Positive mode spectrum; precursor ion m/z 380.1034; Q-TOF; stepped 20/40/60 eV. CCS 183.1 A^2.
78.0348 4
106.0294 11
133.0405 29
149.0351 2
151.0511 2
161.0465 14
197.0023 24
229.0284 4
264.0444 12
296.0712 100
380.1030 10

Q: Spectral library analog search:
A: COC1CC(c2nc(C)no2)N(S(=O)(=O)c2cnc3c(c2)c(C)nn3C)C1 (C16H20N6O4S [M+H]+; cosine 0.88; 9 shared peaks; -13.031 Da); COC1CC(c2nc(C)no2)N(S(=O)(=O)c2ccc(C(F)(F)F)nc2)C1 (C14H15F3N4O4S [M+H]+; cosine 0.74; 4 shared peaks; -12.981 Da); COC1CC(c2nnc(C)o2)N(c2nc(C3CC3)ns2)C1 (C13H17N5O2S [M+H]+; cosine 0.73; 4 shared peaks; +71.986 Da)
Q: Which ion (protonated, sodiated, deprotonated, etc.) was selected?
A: [M+H]+
Q: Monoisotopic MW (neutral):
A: 379.0950
Q: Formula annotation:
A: C15H17N5O5S
Q: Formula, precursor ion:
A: C15H18N5O5S+
Q: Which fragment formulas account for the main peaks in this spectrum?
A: 296.0712 C12H14N3O4S+, 197.0023 C7H5N2O3S+, 133.0405 C7H5N2O+
Q: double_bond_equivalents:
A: 10
Q: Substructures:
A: methoxy, sulfonamide, pyridine, pyrrolidine
Q: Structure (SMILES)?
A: COC1CC(c2nc(C)no2)N(S(=O)(=O)c2cnc3onc(C)c3c2)C1
